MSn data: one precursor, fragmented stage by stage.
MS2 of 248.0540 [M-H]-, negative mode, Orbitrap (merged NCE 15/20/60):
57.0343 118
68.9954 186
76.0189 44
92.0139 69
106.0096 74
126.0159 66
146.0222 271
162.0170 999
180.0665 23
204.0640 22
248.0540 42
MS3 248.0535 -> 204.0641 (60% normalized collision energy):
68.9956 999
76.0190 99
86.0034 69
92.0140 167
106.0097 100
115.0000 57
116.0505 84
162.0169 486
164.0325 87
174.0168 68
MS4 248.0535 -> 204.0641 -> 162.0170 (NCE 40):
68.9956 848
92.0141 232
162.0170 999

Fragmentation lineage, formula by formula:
C10H9F3NO3- -(CO2)-> C9H9F3NO- -(C3H6)-> C6H3F3NO-
Formula	C10H10F3NO3
Smiles	CC(C)Oc1nc(C(F)(F)F)ccc1C(=O)O
